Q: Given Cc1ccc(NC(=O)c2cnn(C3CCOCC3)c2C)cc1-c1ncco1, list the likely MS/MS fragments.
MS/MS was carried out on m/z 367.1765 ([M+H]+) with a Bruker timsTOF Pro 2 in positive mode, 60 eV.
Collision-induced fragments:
+++ (over 30%): 109.0406; 175.0875 | ++ (5 to 30%): 160.0642; 132.0695 | + (up to 5%): 146.0848; 120.0819; 130.0661; 145.0768; 82.0298; 173.0715; 187.0878; 106.0665; 121.0408
